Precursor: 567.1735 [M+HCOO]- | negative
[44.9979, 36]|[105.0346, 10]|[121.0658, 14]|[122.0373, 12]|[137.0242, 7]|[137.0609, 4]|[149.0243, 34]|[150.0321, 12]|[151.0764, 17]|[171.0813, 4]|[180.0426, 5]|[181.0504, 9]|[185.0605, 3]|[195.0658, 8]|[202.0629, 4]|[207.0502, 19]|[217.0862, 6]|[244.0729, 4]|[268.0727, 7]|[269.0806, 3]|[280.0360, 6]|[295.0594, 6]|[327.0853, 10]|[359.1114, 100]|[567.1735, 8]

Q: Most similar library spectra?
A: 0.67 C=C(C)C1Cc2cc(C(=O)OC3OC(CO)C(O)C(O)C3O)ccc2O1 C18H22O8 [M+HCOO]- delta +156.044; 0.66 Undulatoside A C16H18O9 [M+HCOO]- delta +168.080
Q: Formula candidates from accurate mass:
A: C19H36Cl2N2O10 (+1.1 ppm), C26H25F2N6O2P (+1.6 ppm), C29H31ClN2O3S (+1.7 ppm), C18H29F2N8O4PS (+2.8 ppm), C25H30O12 (+3.0 ppm); 235 CHNOPSFCl formulas within 5 ppm
Q: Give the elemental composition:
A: C25H30O12
Q: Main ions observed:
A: 359.1114 C19H19O7-; 151.0764 C9H11O2-; 149.0243 C8H5O3-; 121.0658 C8H9O-; 44.9979 CHO2-
Q: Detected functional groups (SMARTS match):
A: ester; alcohol; methoxy; glycoside; benzene ring
Q: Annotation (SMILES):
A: COC(=O)c1c(C)cc(OC(=O)c2c(C)cc(OC)cc2OC)cc1OC1OC(CO)C(O)C(O)C1O
Q: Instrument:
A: Orbitrap ID-X, MSn scans merged into one pseudo-MS2
Q: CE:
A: NCE 15/20/40/60 merged
